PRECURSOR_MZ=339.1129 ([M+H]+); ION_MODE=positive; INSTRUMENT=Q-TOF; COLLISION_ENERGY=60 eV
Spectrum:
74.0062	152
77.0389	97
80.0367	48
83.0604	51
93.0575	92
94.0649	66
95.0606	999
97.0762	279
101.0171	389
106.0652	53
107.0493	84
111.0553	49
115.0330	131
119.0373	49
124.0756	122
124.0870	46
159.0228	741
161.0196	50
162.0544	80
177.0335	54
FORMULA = C14H18N4O4S
SMILES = c1(S(=O)(=O)NCC(=O)Nc2cccc(OC)c2)cn(C)c(C)n1
NAME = 2-(1,2-dimethyl-1H-imidazole-4-sulfonamido)-N-(3-methoxyphenyl)acetamide
